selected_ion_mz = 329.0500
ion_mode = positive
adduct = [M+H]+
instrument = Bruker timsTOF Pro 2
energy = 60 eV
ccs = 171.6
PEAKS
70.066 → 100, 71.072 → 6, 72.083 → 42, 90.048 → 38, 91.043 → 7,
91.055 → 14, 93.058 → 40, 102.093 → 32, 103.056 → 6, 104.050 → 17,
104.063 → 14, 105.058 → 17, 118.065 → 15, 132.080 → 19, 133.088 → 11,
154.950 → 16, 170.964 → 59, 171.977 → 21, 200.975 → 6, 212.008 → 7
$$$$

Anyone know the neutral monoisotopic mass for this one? 328.0423. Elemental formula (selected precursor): C13H18BrN2O3+. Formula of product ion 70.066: C4H8N+. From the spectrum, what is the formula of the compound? C13H17BrN2O3. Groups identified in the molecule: ester, amide, methoxy, secondary amine, benzene ring, aryl bromide. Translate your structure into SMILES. CCC(NCC(=O)Nc1ccc(Br)cc1)C(=O)OC.
